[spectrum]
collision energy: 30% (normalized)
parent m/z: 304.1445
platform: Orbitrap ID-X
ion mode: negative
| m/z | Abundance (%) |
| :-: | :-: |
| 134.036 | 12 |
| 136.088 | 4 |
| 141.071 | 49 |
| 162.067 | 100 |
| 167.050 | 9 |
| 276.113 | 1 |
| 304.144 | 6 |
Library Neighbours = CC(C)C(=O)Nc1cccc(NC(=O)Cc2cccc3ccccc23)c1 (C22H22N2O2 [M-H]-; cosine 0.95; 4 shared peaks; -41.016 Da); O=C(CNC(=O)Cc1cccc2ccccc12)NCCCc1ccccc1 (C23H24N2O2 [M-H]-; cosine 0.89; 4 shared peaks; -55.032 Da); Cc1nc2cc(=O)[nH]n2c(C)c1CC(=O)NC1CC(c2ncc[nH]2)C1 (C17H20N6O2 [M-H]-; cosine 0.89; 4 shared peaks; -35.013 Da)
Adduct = [M-H]-
Formula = C19H19N3O
Precursor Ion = C19H18N3O-
Fragments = 167.050 C12H7O-, 162.067 C8H8N3O-, 141.071 C11H9-, 136.088 C7H10N3-, 134.036 C6H4N3O-
Groups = amide, benzene ring, pyrazole
Name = CDK5 inhibitor 20-223
Smiles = O=C(Cc1ccc2ccccc2c1)Nc1cc(C2CCC2)[nH]n1
